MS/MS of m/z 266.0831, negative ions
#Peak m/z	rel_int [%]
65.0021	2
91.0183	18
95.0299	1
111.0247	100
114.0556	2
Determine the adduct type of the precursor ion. [M-H]-
Q: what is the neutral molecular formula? C13H14FNO4
Main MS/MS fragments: 111.0247 C6H4FO-; 91.0183 C6H3O-
What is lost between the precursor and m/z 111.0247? C7H9NO3
Detected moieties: carboxylic acid, amide, benzene ring, pyrrolidine, aryl fluoride
Resolved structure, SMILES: O=C(O)C1CCCN1C(=O)COc1ccccc1F
Instrument: Bruker timsTOF Pro 2
Collision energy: 60 eV
CCS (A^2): 160.6
